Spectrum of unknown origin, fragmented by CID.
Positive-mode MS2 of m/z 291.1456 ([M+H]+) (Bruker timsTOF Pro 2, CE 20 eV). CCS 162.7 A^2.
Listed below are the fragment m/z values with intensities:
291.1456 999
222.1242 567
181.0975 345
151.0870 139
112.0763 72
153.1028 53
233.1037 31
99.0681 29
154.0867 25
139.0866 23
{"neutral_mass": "290.1379", "precursor_ion": "C14H19N4O3+", "formula": "C14H18N4O3", "rdbe": "8", "smiles": "CC1CN(Cc2ccon2)CC(c2nc(C3CC3)no2)O1"}
